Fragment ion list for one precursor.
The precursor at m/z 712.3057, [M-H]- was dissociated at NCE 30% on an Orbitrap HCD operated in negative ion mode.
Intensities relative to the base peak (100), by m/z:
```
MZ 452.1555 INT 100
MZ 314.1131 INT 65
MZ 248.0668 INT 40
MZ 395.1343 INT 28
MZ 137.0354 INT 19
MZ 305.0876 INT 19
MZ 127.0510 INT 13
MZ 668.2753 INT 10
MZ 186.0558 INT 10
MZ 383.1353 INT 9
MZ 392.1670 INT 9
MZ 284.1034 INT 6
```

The [M-H]- assignment implies a neutral mass of 712.3057 + 1.0073 = 713.3130 Da.
Even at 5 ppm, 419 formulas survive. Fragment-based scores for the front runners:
C34H45F5N5O4P +0.1 ppm, 97%
C28H47F4N9O4S2 +0.2 ppm, 97%
C35H45ClF5N5O3 -0.2 ppm, 97%
C29H47ClF3N7O8 +0.4 ppm, 97%
C32H43N9O10 -0.4 ppm, 97%
Tied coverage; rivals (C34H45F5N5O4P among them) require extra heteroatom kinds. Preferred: C32H43N9O10, -0.4 ppm, RDBE 16.
Identify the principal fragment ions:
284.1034 C15H14N3O3-, loss of C17H28N6O7
248.0668 C11H10N3O4-, loss of C21H32N6O6
137.0354 C6H5N2O2-, loss of C26H37N7O8
127.0510 C5H7N2O2-, loss of C27H35N7O8
It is RETF, C32H43N9O10; SMILES string CC(=O)NC(CCCN=C(N)N)C(=O)NC(CCC(=O)O)C(=O)NC(C(=O)NC(Cc1ccccc1)C(=O)Nc1ccc([N+](=O)[O-])cc1)C(C)O.
